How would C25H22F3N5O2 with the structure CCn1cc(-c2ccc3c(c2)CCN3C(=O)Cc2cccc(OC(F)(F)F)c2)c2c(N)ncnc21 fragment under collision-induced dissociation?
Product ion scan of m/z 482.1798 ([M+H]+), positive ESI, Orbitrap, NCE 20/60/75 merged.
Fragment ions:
109.0447 6
175.0367 27 C8H6F3O+
197.0950 9
208.0873 16
223.0986 6
224.1062 19 C15H14NO+
235.0992 4
250.1093 14 C14H12N5+
251.1182 13
252.1371 86
263.1295 9 C16H15N4+
278.1407 100
279.1483 21
280.1563 44
284.1274 6
482.1798 58 C25H23F3N5O2+
